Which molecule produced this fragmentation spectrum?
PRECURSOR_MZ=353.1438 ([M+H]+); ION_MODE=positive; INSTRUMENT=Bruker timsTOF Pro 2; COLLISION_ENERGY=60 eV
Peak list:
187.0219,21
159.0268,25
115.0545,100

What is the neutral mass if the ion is [M+H]+? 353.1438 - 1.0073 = 352.1365 Da.
Note: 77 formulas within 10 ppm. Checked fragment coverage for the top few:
C19H20N4OS +2.1 ppm, 100%
C11H16N10O4 +2.6 ppm, 100%
C15H20N4O6 -5.0 ppm, 100%
C16H18F2N4O3 +5.2 ppm, 100%
Fragment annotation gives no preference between C19H20N4OS and C11H16N10O4; C19H20N4OS is the formula (+2.1 ppm, RDBE 12).
Identify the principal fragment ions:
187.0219 C11H7OS+, loss of C8H14N4
159.0268 C10H7S+, loss of C9H14N4O
Fragment-to-structure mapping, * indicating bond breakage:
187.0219 *C(=O)c1sccc1-c1ccccc1
159.0268 *c1sccc1-c1ccccc1
Confirmed: O=C(c1sccc1-c1ccccc1)N1CCC(Cn2ccnn2)CC1 (C19H20N4OS).
